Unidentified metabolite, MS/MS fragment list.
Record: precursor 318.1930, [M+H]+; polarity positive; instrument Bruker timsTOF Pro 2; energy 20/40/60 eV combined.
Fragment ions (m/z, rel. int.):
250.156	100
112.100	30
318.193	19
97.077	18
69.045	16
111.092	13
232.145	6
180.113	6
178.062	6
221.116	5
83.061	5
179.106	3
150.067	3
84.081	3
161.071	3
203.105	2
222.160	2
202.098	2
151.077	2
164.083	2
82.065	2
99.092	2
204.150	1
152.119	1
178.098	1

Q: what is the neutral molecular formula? C16H23N5O2
Give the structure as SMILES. CCN1CCN(C(=O)c2cc(C(C)C)on2)CC1c1ncc[nH]1
